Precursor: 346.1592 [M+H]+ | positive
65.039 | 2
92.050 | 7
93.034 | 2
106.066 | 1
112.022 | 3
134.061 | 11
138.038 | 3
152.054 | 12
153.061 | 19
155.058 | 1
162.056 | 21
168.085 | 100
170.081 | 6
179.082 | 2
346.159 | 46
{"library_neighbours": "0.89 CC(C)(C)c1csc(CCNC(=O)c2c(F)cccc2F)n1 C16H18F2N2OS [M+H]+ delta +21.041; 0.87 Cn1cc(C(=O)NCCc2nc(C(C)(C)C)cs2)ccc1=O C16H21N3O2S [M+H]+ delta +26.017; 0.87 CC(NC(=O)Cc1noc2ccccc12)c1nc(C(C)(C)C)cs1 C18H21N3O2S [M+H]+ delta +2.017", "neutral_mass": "345.1511", "formula": "C18H23N3O2S", "rdbe": "9", "groups": "amide, benzene ring, thiazole", "smiles": "CC(=O)Nc1cccc(C(=O)NCCc2nc(C(C)(C)C)cs2)c1", "name": "N-[2-(4-tert-butyl-1,3-thiazol-2-yl)ethyl]-3-acetamidobenzamide", "instrument": "Bruker timsTOF Pro 2", "collision_energy": "20/40/60 eV combined", "ccs": "188.4"}
